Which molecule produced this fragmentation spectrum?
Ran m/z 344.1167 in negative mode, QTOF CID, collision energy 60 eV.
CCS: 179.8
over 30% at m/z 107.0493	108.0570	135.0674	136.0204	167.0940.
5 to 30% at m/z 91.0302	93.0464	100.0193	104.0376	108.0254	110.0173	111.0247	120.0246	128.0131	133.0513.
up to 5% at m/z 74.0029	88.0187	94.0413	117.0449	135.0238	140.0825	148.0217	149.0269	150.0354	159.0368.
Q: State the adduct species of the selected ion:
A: [M-H]-
Q: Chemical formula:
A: C16H16FN5O3
Q: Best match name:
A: 2-(5-fluoro-1,2-benzoxazol-3-yl)-1-[(3S,4S)-3-methoxy-4-(1H-1,2,3-triazol-4-yl)pyrrolidin-1-yl]ethan-1-one
Q: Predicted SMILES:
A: COC1CN(C(=O)Cc2noc3ccc(F)cc23)CC1c1c[nH]nn1
